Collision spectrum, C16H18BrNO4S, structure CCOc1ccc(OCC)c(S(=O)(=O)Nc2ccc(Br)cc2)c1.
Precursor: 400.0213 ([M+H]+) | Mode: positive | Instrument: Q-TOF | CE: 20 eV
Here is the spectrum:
122.0725	3	C8H10O+
137.0611	7	C8H9O2+
138.0611	4
156.9944	2
165.0920	9	C10H13O2+
166.0988	100	C10H14O2+
170.9660	4
185.0272	40	C8H9O3S+
229.0498	3
229.0528	2	C10H13O4S+
229.0566	4
400.0243	2	C16H19BrNO4S+
